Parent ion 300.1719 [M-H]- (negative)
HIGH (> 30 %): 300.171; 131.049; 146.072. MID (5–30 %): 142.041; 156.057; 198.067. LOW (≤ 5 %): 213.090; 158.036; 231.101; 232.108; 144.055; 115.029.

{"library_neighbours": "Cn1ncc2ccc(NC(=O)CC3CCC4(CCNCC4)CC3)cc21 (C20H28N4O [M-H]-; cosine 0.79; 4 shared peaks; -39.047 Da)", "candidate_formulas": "C17H23N3O2 (+0.5 ppm), C12H23F4N3O (+4.8 ppm), C15H28NO3P (-5.0 ppm), C16H28ClNO2 (-5.6 ppm); 15 CHNOPSFCl formulas within 10 ppm", "formula": "C17H23N3O2", "rdbe": "8", "smiles": "c1c(C#N)ccc(NC)c1NC(=O)C(CC)OC1CCCC1", "instrument": "Bruker timsTOF Pro 2", "collision_energy": "stepped 20/40/60 eV", "ccs": "188.3"}
